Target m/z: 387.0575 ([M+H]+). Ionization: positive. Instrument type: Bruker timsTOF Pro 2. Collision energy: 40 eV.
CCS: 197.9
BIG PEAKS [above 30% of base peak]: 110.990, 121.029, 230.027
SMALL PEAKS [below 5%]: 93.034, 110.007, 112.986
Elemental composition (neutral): C19H15ClN2O3S. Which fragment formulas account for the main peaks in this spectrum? 230.027 C12H8NO2S+, 110.990 C5H3OS+. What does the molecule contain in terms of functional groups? amide; methoxy; benzene ring; thiophene; aryl chloride. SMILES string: COc1ccc(Cl)cc1NC(=O)c1ccc(NC(=O)c2cccs2)cc1. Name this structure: N-{4-[(5-chloro-2-methoxyphenyl)carbamoyl]phenyl}thiophene-2-carboxamide.
